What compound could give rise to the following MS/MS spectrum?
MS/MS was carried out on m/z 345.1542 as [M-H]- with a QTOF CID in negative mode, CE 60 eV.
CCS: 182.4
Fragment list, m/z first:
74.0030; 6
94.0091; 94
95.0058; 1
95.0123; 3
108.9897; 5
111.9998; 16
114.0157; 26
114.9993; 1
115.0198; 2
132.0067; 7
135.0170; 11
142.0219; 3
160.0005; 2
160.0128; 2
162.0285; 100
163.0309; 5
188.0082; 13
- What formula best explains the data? C15H21F3N4O2
- Structure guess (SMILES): CC(O)CN(C(=O)Nc1ccc(C(F)(F)F)nn1)C1CCCCC1
- Structure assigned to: 3-cyclohexyl-3-(2-hydroxypropyl)-1-[6-(trifluoromethyl)pyridazin-3-yl]urea
